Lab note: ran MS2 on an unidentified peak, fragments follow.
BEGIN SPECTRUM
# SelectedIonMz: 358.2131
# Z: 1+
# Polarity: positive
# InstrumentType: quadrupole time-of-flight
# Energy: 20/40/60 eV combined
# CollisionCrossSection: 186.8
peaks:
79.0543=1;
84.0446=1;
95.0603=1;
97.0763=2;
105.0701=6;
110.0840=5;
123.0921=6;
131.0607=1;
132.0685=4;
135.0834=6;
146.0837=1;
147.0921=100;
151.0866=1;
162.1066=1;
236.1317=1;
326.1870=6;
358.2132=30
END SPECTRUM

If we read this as [M+H]+, the neutral should be 358.2131 - 1.0073 = 357.2058 Da.
Exam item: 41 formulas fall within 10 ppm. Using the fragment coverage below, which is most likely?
C13H27N9OS -0.3 ppm, 94%
C20H27N3O3 +1.6 ppm, 94%
C15H28ClN7O +4.0 ppm, 93%
C13H24FN9O2 +5.9 ppm, 91%
Coverage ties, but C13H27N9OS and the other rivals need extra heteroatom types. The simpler C20H27N3O3 is right (+1.6 ppm; RDBE 9).
Interpretation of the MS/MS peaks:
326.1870 C19H24N3O2+, loss of methanol (CH4O)
147.0921 C9H11N2+, loss of C11H17NO3
123.0921 C7H11N2+, loss of C13H17NO3
110.0840 C6H10N2+, loss of C14H18NO3
105.0701 C8H9+, loss of C12H19N3O3
Cleavage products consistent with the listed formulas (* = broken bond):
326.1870 *C1CC(c2nc(C)c(C)[nH]2)N(C(=O)COc2cc(C)ccc2C)C1
123.0921 *CC(*)c1nc(C)c(C)[nH]1
110.0840 *C(*)c1nc(C)c(C)[nH]1
105.0701 *c1cc(C)ccc1C
Identified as COC1CC(c2nc(C)c(C)[nH]2)N(C(=O)COc2cc(C)ccc2C)C1 (molecular formula C20H27N3O3).
